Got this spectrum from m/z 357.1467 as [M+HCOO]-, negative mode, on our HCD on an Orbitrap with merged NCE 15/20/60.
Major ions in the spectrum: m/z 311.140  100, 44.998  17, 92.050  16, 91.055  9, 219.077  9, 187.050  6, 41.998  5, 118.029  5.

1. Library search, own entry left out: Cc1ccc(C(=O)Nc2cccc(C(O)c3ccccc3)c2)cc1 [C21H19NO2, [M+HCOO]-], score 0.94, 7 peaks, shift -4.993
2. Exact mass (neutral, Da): 312.1474
3. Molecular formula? C18H20N2O3
4. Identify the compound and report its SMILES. COCCNC(=O)c1cccc(NC(=O)Cc2ccccc2)c1
